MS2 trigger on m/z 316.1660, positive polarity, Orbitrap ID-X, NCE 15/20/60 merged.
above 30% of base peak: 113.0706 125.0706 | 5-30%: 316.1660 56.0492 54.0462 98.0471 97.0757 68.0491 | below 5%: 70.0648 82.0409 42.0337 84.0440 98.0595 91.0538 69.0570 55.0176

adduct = [M+H]+
candidate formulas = C8H23FN7O3P (+1.0 ppm), C17H21N3O3 (+1.4 ppm), C15H23F2N3S (+2.1 ppm); 17 CHNOPSFCl formulas within 5 ppm
formula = C17H21N3O3
fragments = 125.0706 C6H9N2O+, 113.0706 C5H9N2O+, 98.0471 C4H6N2O+, 97.0757 C5H9N2+, 54.0462 C4H6+
smiles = C1C(O)CC1(C(=O)NCc1cn(C)nc1OC)c1ccccc1
